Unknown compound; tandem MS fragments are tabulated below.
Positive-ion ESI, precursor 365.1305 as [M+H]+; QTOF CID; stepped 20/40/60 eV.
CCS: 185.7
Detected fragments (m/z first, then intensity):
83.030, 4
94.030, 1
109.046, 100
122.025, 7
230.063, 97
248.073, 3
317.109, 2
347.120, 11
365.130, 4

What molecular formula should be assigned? C21H17FN2O3
Identify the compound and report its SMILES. O=C(Nc1ccc2c(c1)COC2)c1cccnc1OCc1ccccc1F
